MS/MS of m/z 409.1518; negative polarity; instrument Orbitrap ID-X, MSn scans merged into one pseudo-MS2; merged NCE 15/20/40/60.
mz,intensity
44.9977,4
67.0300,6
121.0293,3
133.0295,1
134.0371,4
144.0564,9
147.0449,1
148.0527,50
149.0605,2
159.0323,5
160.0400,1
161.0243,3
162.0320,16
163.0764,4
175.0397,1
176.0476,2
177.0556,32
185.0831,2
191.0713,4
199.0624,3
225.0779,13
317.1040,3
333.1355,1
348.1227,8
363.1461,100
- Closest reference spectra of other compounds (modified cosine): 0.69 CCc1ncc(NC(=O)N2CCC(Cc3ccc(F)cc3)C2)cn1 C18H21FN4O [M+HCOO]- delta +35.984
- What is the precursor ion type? [M+HCOO]-
- Elemental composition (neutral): C20H20N4O3
- From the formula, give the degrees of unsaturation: 13
- Output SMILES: COc1ccc2c(c1)CC(C(=O)NCc1ccnc(-n3ccnc3)c1)CO2
